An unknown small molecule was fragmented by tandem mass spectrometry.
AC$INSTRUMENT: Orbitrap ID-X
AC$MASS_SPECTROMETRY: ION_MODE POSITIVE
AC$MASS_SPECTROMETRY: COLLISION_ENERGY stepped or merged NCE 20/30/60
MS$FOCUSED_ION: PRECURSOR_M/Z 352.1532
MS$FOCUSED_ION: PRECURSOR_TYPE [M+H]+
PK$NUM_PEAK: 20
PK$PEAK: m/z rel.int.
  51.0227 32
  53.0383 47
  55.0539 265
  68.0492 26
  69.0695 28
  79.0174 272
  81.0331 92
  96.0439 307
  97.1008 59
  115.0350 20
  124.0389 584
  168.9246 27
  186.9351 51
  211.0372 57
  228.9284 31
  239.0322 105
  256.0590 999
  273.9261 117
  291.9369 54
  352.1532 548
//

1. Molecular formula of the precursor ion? C16H22F4NO3+
2. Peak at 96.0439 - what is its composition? C5H6NO+
3. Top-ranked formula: C16H21F4NO3
4. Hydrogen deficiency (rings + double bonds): 5
5. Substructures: amide; furan
6. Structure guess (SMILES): O=C(NC1CCCCCC1)c1ccc(COCC(F)(F)C(F)F)o1
